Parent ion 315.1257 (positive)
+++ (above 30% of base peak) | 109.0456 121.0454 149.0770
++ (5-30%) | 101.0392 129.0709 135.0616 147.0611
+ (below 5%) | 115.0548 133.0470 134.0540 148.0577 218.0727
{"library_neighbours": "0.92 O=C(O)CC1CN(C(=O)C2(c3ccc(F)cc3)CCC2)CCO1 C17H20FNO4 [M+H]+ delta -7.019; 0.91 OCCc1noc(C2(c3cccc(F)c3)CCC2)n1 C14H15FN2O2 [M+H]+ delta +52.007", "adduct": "[M+H]+", "formula": "C16H15FN4O2", "diagnostic_ions": "109.0456 = fluorobenzyl", "rdbe": "11", "smiles": "Cc1nc(Cc2noc(C3(c4ccc(F)cc4)CCC3)n2)no1", "name": "5-[1-(4-fluorophenyl)cyclobutyl]-3-[(5-methyl-1,2,4-oxadiazol-3-yl)methyl]-1,2,4-oxadiazole", "instrument": "Bruker timsTOF Pro 2", "collision_energy": "40 eV", "ccs": "167.9"}
